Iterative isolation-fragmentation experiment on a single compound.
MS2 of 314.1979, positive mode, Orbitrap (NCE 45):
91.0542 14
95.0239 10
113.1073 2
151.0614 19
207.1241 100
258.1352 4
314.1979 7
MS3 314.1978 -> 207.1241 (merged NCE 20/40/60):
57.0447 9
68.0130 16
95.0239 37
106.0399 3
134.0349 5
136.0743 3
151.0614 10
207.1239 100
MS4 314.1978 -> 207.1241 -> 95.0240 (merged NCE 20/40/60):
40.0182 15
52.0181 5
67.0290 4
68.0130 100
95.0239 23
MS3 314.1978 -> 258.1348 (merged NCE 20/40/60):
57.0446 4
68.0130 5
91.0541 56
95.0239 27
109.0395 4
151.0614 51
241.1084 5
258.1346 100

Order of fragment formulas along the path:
C17H24N5O+ -(C7H9N)-> C10H15N4O+
C17H24N5O+ -(C4H8)-> C13H16N5O+
ADDUCT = [M+H]+
FORMULA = C17H23N5O
SMILES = CCCCN(C)c1ncc(C(=O)NCc2ccccc2)c(N)n1
NAME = 4-AMINO-N-BENZYL-2-[BUTYL(METHYL)AMINO]PYRIMIDINE-5-CARBOXAMIDE
